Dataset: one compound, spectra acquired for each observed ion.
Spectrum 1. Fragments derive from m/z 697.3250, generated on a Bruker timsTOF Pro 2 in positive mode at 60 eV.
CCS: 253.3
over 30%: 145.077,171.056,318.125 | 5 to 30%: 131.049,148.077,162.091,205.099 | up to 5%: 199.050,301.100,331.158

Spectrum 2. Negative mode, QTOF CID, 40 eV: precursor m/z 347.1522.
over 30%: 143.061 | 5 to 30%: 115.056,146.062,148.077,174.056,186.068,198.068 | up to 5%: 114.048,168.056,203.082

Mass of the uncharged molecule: 348.1589 from 697.3250 as [2M+H]+; 348.1595 from 347.1522 as [M-H]-.
FORMULA	C20H20N4O2
FRAGMENTS	from the [M-H]- precursor, 198.068 C11H8N3O-; 174.056 C10H8NO2-; 148.077 C9H10NO-; 146.062 C9H8NO-; 143.061 C9H7N2-
NAME	N-{2-[3-(methylcarbamoyl)phenyl]ethyl}-3-phenyl-1H-pyrazole-4-carboxamide
SMILES	CNC(=O)c1cccc(CCNC(=O)c2c[nH]nc2-c2ccccc2)c1
